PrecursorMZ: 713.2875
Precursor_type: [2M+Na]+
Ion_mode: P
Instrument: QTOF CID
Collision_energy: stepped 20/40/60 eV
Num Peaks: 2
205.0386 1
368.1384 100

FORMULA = C18H20FN3O3
FRAGMENTS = 368.1384 C18H20FN3NaO3+
SMILES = COc1ccnc(CNC(=O)N2CCC(Oc3ccccc3)C2)c1F
